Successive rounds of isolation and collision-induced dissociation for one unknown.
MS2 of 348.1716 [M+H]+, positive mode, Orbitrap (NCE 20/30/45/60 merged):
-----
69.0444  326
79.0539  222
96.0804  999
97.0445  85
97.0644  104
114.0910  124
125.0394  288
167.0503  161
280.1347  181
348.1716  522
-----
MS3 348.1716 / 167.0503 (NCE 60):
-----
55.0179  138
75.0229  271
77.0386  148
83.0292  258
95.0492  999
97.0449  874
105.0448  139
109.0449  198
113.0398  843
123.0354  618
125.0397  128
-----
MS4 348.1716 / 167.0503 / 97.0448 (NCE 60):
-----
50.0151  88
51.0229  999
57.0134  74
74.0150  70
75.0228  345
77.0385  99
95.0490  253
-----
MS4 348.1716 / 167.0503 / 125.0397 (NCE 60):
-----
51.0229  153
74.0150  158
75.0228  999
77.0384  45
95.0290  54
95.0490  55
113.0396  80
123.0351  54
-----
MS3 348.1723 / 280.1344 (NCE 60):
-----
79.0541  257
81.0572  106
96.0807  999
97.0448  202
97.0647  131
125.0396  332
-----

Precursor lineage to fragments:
C18H23FN3O3+, minus C9H15N3O gives C9H8FO2+, minus C3H2O2 gives C6H6F+
C18H23FN3O3+, minus C9H15N3O gives C9H8FO2+, minus C2H2O gives C7H6FO+
C18H23FN3O3+, minus C3H4N2 gives C15H19FNO3+
Formula: C18H22FN3O3
Smiles: O=C(CCOc1ccccc1F)NC1CC(Cn2ccnc2)CC1O
